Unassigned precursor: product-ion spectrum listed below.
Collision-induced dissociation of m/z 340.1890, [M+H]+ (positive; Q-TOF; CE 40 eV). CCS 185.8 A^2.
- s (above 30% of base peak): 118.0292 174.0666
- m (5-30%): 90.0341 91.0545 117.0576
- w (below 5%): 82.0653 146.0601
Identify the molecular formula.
C17H21N7O
What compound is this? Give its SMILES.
CCn1nnc2cc(C(=O)N3CCC(c4nncn4C)CC3)ccc21
Record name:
1-ethyl-5-[4-(4-methyl-4H-1,2,4-triazol-3-yl)piperidine-1-carbonyl]-1H-1,2,3-benzotriazole
